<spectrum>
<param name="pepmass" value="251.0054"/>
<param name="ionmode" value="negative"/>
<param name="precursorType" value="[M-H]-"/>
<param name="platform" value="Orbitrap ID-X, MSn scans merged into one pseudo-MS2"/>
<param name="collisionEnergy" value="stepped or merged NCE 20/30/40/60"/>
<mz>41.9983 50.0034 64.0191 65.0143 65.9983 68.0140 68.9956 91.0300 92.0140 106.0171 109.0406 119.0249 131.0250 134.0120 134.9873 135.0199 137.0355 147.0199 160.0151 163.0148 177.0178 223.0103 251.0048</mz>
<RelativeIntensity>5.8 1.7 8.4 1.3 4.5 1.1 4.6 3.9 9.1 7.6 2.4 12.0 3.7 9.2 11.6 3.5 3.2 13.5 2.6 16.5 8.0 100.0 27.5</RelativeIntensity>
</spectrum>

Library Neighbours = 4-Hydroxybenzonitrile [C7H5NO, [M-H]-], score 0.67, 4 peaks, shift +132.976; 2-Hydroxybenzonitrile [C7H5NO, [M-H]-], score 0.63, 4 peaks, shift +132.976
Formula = C8H4N4O6
Fragments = 223.0103 C7H3N4O5-, 177.0178 C7H3N3O3-, 41.9983 CNO-
Smiles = O=c1[nH]c2cc([N+](=O)[O-])c([N+](=O)[O-])cc2[nH]c1=O
Name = dnqx
